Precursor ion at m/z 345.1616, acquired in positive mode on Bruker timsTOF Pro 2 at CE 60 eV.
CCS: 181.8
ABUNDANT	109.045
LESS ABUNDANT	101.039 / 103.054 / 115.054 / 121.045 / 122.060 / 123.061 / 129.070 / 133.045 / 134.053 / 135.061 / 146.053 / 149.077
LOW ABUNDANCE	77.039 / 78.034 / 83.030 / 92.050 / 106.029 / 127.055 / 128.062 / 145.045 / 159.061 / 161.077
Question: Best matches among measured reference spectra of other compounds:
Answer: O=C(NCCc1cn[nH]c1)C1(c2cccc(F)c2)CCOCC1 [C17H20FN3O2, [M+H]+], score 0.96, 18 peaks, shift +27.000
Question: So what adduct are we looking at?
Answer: [M+H]+
Question: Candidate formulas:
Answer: C19H21FN2O3 (+2.0 ppm), C17H26FO4P (-2.8 ppm), C14H21F5N2O2 (+5.8 ppm), C17H29O3PS (-9.2 ppm); 64 CHNOPSFCl formulas within 10 ppm
Question: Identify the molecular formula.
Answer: C19H21FN2O3
Question: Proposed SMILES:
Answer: COc1ccnc(CNC(=O)C2(c3cccc(F)c3)CCOCC2)c1
